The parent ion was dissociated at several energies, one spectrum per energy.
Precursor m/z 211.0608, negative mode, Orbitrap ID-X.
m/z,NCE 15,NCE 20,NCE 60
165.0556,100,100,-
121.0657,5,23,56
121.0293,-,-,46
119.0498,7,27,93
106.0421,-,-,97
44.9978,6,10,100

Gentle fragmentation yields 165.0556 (C9H9O3-) as the main ion, while stronger fragmentation makes 44.9978 (CHO2-) the main ion.
ADDUCT: [M+HCOO]-
FORMULA: C9H10O3
SMILES: O=C(O)CCc1cccc(O)c1
NAME: 3-(3-hydroxyphenyl)propanoic acid
